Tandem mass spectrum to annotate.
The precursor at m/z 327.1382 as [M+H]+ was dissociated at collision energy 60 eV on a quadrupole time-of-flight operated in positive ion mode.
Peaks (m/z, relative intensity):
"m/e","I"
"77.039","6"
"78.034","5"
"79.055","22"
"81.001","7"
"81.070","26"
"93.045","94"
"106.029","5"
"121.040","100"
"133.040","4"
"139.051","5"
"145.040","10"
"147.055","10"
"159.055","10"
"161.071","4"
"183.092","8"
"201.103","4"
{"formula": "C15H22N2O4S", "groups": "ester; aniline nitrogen; pyridine", "smiles": "C1CC(S(C)(=O)=O)CCC1Nc1ncccc1C(=O)OCC"}
